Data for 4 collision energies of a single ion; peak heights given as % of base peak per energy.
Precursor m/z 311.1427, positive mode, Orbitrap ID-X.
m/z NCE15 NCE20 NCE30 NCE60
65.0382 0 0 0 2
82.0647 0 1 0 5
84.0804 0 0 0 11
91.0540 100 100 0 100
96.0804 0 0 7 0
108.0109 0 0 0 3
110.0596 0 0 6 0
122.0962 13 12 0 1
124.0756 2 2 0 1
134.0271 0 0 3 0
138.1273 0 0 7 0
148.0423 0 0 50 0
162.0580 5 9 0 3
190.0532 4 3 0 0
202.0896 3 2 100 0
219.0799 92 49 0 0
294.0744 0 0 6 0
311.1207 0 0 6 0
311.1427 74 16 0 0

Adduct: [M+H]+
Formula: C15H22N2O3S
Smiles: CN(Cc1ccccc1)C(=O)C1CCN(S(C)(=O)=O)CC1
